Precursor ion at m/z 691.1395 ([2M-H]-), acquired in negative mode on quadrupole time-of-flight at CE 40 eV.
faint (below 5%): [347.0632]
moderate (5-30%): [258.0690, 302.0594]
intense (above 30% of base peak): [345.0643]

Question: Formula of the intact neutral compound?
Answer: C17H15ClN2O4
Question: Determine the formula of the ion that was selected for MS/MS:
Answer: C34H29Cl2N4O8-
Question: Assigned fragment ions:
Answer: 345.0643 C17H14ClN2O4-, 302.0594 C16H13ClNO3-, 258.0690 C15H13ClNO-
Question: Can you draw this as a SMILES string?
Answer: NC(=O)c1cc(NC(=O)CCc2ccc(C(=O)O)cc2)ccc1Cl
